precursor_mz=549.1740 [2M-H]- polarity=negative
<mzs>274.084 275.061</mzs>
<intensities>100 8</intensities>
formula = C13H13N3O4
fragments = 274.084 C13H12N3O4-
instrument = Bruker timsTOF Pro 2
collision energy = 20 eV
ccs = 226.9
